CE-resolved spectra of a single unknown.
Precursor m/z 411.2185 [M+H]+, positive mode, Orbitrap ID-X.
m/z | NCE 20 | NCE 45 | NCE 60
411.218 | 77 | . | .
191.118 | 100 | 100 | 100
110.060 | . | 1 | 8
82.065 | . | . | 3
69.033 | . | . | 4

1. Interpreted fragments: 191.118 C11H15N2O+
2. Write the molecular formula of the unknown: C23H27FN4O2
3. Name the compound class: Organoheterocyclic compounds / Pyridopyrimidines
4. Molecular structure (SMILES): Cc1nc2n(c(=O)c1CCN1CCC(c3noc4cc(F)ccc34)CC1)CCCC2
5. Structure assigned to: risperidone
